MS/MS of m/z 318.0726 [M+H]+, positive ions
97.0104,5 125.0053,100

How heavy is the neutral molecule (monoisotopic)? 317.0657. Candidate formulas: C15H15N3OS2 (-1.0 ppm), C9H14F3N3O4S (-1.2 ppm), C15H7N7O2 (-2.5 ppm), C9H12ClN7O4 (+4.4 ppm); 32 CHNOPSFCl formulas within 5 ppm. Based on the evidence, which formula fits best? C15H15N3OS2. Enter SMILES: Cc1csc(C(=O)NCC(c2ccsc2)n2cccn2)c1. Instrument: Orbitrap ID-X. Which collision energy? 60% (normalized).
